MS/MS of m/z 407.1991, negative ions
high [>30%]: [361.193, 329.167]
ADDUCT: [M+HCOO]-
CANDIDATE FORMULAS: C20H27FN2O3 (+0.9 ppm), C17H28F2N2O4 (-2.3 ppm), C17H31ClF4O (+2.6 ppm), C17H31FN2O3S (-8.4 ppm); 41 CHNOPSFCl formulas within 10 ppm
FORMULA: C20H27FN2O3
GROUPS: amide, methoxy, benzene ring, piperidine, aryl fluoride
SMILES: COCCC(=O)N1CCC(NC(=O)C2(Cc3ccc(F)cc3)CC2)CC1
INSTRUMENT: Bruker timsTOF Pro 2
COLLISION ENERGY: 20 eV
CCS: 199.7
